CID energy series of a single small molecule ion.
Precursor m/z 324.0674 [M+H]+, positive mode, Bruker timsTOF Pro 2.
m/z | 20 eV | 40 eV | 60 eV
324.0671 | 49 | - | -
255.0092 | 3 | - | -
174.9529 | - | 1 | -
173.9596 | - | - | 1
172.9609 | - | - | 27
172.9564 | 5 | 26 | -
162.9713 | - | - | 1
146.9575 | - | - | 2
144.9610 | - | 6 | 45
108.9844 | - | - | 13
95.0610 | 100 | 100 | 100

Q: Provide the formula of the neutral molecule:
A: C15H15Cl2N3O
Q: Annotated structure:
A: Cn1ccnc1CN(C(=O)c1cc(Cl)cc(Cl)c1)C1CC1
